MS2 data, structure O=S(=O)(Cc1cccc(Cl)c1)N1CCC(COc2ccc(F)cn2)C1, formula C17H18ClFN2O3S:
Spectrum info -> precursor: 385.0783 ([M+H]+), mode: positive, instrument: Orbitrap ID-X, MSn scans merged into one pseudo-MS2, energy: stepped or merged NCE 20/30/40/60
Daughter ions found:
63.0228, 8 [C5H3+]
67.0415, 3 [C4H5N+]
68.0493, 2 [C4H6N+]
72.9838, 5
80.0493, 2 [C5H6N+]
82.0649, 7 [C5H8N+]
84.0806, 5 [C5H10N+]
89.0384, 16 [C7H5+]
90.0463, 7 [C7H6+]
98.9995, 10
112.0214, 9 [C5H6NS+]
125.0150, 100 [C7H6Cl+]
130.0320, 19 [C5H8NOS+]
206.0732, 8
207.0810, 4
208.0888, 19
243.0598, 3 [C10H12FN2O2S+]
272.0509, 13 [C12H15ClNO2S+]
321.1166, 8
385.0782, 18 [C17H19ClFN2O3S+]
